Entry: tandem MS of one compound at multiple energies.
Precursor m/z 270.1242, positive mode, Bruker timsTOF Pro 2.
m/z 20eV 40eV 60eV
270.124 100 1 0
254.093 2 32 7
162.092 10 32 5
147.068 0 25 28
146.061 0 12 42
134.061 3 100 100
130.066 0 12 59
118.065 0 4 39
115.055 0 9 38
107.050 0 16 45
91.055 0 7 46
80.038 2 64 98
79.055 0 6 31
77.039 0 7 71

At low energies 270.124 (C15H16N3O2+) dominates the spectrum; 134.061 (C8H8NO+) does so at high energies.
{"adduct": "[M+H]+", "fragments": "254.093 C14H12N3O2+; 162.092 C10H12NO+; 147.068 C9H9NO+; 146.061 C9H8NO+; 134.061 C8H8NO+; 130.066 C9H8N+; 118.065 C8H8N+; 115.055 C9H7+", "formula": "C15H15N3O2", "smiles": "Cc1ccc2c(c1)OC(C)CN2C(=O)c1ccnnc1"}
